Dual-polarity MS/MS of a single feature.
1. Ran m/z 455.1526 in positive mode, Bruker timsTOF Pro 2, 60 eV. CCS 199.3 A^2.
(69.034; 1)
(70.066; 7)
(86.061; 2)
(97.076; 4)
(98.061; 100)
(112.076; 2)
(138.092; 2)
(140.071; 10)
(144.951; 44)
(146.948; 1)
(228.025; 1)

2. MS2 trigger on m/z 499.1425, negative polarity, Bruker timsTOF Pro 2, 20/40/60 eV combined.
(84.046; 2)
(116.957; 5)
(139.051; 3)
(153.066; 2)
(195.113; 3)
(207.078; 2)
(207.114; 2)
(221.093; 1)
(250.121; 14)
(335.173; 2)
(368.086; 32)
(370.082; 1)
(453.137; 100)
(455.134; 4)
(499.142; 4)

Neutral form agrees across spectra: 454.1453 from 455.1526 as [M+H]+; 454.1443 from 499.1425 as [M+HCOO]-.
formula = C20H27ClN4O4S
fragments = from the [M+H]+ precursor, 144.951 C5H2ClOS+, 140.071 C7H10NO2+, 98.061 C5H8NO+, 97.076 C5H9N2+, 70.066 C4H8N+
smiles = c1sc(C(=O)N2CCCC(C(=O)NCCNC(=O)CCN3CCCC3=O)C2)cc1Cl
